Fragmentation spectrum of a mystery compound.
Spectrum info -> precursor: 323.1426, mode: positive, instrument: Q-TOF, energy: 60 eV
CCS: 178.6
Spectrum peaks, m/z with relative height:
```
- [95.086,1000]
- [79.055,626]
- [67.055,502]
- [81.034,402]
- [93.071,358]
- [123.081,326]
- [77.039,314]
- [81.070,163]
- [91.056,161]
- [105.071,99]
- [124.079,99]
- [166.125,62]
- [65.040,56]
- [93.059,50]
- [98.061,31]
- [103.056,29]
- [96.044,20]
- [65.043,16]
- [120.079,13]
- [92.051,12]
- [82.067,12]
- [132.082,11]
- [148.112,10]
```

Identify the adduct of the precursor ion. [M+H]+
Elemental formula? C16H22N2O3S
What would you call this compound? N-[2-(phenylsulfamoyl)ethyl]bicyclo[4.1.0]heptane-7-carboxamide
Compound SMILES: O=C(NCCS(=O)(=O)Nc1ccccc1)C1C2CCCCC21
